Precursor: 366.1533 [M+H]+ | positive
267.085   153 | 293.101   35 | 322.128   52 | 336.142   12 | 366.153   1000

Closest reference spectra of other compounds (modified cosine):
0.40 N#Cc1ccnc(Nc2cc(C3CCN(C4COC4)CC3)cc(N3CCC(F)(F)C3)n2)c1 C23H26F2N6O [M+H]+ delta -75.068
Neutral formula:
C17H18F3N5O
Identify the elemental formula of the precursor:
C17H19F3N5O+
What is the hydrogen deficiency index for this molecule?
10
Candidate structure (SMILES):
FC(F)(F)c1cc(N2CCN(C3COC3)CC2)nc(-c2cccnc2)n1
Instrument:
Orbitrap ID-X
Energy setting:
20% (normalized)
